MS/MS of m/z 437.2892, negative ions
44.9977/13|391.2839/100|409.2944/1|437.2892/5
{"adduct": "[M+HCOO]-", "formula": "C24H40O4", "precursor_ion": "C25H41O6-", "neutral_losses": "CH2O2 (formic acid from the adduct) to 391.2839", "rdbe": "5", "class": "Steroids and steroid derivatives / Bile acids, alcohols and derivatives", "np_class": "Terpenoids; Steroids; Cholane steroids", "smiles": "CC(CCC(=O)O)C1CCC2C3CC(O)C4CC(O)CCC4(C)C3CCC12C", "name": "Hyodeoxycholic acid", "reported_from": "Mus musculus, Ginkgo biloba", "instrument": "Orbitrap ID-X", "collision_energy": "NCE 15"}
